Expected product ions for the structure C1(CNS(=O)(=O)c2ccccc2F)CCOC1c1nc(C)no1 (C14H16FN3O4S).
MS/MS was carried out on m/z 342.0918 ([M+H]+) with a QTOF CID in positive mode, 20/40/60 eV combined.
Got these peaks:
71.0491 10 C4H7O+
75.0230 8 C6H3+
83.0492 16 C5H7O+
95.0296 66 C6H4F+
111.0244 7
123.0360 10
155.0823 7
158.9916 100 C6H4FO2S+
167.0818 7 C8H11N2O2+
188.0181 77 C7H7FNO2S+
258.0601 12 C11H13FNO3S+
286.0549 7
342.0926 46 C14H17FN3O4S+
Ion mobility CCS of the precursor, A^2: 167.6
